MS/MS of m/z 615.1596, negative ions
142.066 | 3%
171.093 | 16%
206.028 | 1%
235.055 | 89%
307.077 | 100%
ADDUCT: [2M-H]-
FORMULA: C14H16N2O4S
FRAGMENTS: 142.066 C10H8N-
SMILES: C(CN(C)S(=O)(=O)c1c(C)ccc2cccnc12)C(=O)O
INSTRUMENT: Bruker timsTOF Pro 2
COLLISION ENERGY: 20/40/60 eV combined
CCS: 222.2
